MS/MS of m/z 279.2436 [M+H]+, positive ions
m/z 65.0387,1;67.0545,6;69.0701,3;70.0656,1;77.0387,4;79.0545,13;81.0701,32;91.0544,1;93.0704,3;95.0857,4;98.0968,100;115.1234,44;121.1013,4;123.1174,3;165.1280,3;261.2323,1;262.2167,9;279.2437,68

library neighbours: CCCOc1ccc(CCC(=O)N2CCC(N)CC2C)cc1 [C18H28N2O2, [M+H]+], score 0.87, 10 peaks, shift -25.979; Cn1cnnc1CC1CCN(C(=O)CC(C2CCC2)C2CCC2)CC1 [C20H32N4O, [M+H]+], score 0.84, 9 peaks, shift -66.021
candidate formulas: C17H30N2O (+1.8 ppm), C14H31FN2O2 (-2.3 ppm), C10H27FN8 (+7.4 ppm)
formula: C17H30N2O
precursor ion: C17H31N2O+
fragments: 262.2167 C17H28NO+, 115.1234 C6H15N2+, 98.0968 C6H12N+, 81.0701 C6H9+, 79.0545 C6H7+
smiles: CC1CCN(C(=O)CC(C2CCC2)C2CCC2)CC1N
instrument: Bruker timsTOF Pro 2
collision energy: stepped 20/40/60 eV
ccs: 175.0
